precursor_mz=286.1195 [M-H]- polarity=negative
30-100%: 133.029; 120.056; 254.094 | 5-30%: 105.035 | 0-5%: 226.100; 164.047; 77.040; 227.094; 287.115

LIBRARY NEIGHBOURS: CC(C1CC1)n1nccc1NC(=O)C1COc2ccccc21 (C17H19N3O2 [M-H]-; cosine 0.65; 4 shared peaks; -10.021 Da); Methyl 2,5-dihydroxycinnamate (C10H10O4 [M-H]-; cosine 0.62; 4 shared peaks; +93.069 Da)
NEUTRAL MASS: 287.1270
FORMULA: C15H17N3O3
PRECURSOR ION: C15H16N3O3-
FRAGMENTS: 254.094 C14H12N3O2-; 133.029 C8H5O2-; 120.056 C6H6N3-; 105.035 C7H5O-
NEUTRAL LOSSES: CH4O (methanol) to 254.094
SMILES: COC(C(=O)N1CCc2[nH]ncc2C1)c1ccc(O)cc1
INSTRUMENT: Bruker timsTOF Pro 2
COLLISION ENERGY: 20 eV
CCS: 170.3
